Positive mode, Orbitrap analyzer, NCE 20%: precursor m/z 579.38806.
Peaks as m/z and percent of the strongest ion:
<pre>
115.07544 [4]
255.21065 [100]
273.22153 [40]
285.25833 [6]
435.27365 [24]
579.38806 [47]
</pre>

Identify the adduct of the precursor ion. [M+H]+. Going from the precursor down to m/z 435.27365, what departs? C8H16O2. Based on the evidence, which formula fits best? C33H54O8. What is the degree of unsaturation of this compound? 7. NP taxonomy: Terpenoids / Steroids. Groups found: alcohol; glycoside; steroid-type tetracycle. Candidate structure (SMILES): CC1CCC2(OC1)OC1CC3C4CCC5CC(OC6OC(CO)C(O)C(O)C6O)CCC5(C)C4CCC3(C)C1C2C. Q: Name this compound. TIMOSAPONIN A1. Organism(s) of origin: Anemarrhena asphodeloides, Solanum melongena, Solanum lyratum.
